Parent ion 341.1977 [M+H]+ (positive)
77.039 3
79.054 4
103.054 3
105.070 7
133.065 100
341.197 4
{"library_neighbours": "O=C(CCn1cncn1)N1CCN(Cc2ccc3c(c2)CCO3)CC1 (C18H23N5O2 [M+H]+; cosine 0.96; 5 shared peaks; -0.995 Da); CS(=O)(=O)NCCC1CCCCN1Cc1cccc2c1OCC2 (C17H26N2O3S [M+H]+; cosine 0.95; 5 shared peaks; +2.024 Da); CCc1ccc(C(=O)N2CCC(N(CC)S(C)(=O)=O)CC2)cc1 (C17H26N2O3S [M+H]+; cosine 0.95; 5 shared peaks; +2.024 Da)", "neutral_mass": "340.1899", "formula": "C19H24N4O2", "smiles": "c1nn(C)cc1C1CN(Cc2ccc3c(c2)CCO3)CC1C(=O)NC", "instrument": "Bruker timsTOF Pro 2", "collision_energy": "stepped 20/40/60 eV", "ccs": "186.9"}
